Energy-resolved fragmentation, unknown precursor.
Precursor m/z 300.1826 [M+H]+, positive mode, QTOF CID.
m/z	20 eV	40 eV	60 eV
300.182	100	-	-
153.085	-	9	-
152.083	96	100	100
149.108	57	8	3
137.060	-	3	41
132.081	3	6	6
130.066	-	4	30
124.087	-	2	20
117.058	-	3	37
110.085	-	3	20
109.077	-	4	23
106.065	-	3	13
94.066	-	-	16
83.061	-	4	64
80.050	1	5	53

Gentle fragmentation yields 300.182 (C16H22N5O+) as the main ion, while stronger fragmentation makes 152.083 (C7H10N3O+) the main ion.
Q: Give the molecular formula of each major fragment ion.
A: 152.083 C7H10N3O+, 149.108 C9H13N2+, 137.060 C6H7N3O+, 130.066 C9H8N+, 124.087 C6H10N3+, 117.058 C8H7N+, 110.085 C6H10N2+, 109.077 C6H9N2+
Q: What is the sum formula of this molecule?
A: C16H21N5O
Q: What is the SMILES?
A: Cc1nn(C)c(C)c1NC(=O)N1CCCC1c1cccnc1
Q: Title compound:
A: 2-(pyridin-3-yl)-N-(1,3,5-trimethyl-1H-pyrazol-4-yl)pyrrolidine-1-carboxamide
